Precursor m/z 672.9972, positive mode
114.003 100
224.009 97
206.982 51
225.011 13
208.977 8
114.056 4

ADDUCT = [2M+H]+
FORMULA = C12H8ClF3N2O2S
PRECURSOR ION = C24H17Cl2F6N4O4S2+
SMILES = [nH]1c(CNC(=O)c2ccc(Cl)c(C(F)(F)F)c2)csc1=O
NAME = 4-chloro-N-[(2-oxo-2,3-dihydro-1,3-thiazol-4-yl)methyl]-3-(trifluoromethyl)benzamide
INSTRUMENT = Bruker timsTOF Pro 2
COLLISION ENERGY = 60 eV
CCS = 218.4
